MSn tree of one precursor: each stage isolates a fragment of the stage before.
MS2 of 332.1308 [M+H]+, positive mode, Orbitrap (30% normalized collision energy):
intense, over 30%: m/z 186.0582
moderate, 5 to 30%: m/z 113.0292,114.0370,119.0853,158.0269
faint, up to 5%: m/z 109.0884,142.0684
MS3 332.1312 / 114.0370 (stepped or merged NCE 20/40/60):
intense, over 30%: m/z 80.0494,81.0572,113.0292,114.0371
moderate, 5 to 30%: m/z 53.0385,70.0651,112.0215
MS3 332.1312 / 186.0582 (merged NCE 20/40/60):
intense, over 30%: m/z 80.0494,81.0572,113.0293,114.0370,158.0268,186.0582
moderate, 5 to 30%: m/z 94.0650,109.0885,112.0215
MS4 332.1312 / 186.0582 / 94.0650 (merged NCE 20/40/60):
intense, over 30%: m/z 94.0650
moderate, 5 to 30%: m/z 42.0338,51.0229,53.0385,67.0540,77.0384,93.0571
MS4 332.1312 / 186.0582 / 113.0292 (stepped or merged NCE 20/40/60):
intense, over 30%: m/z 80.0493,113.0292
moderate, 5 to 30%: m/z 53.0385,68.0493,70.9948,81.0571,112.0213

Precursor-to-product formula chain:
C18H22NO3S+, minus C13H14O3 gives C5H8NS+
C18H22NO3S+, minus C10H10O gives C8H12NO2S+, minus C3H5O2 gives C5H7NS+
Q: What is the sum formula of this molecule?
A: C18H21NO3S
Q: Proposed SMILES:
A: CCOC(=O)c1sc(NC(=O)Cc2ccc(C)c(C)c2)cc1C
